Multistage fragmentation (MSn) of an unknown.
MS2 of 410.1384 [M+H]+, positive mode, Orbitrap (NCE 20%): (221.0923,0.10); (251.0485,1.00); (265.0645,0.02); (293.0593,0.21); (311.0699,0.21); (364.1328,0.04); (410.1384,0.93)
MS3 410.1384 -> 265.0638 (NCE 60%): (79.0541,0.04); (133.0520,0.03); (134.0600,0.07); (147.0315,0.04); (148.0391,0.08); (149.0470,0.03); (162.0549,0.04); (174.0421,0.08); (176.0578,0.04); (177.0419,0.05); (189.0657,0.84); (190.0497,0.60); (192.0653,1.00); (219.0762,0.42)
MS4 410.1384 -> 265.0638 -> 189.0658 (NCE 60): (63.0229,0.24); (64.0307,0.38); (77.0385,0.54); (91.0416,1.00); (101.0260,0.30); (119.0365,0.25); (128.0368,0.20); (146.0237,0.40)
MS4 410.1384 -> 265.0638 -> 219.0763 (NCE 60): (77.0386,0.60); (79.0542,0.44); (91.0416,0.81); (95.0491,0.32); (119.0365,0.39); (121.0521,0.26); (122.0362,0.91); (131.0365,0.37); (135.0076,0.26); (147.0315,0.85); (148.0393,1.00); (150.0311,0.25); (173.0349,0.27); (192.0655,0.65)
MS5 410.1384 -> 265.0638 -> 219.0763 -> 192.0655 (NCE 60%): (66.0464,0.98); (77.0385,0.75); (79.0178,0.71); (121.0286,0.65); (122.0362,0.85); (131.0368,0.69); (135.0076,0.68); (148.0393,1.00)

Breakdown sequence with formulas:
C18H24N3O6S+ -(C6H11NO3)-> C12H13N2O3S+ -(C2H4OS)-> C10H9N2O2+
C18H24N3O6S+ -(C6H11NO3)-> C12H13N2O3S+ -(CH2S)-> C11H11N2O3+ -(CHN)-> C10H10NO3+
Q: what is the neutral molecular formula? C18H23N3O6S. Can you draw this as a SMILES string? COc1cc2[nH]c(CSCC(=O)NC(C(=O)O)C(C)C)nc(=O)c2cc1OC.
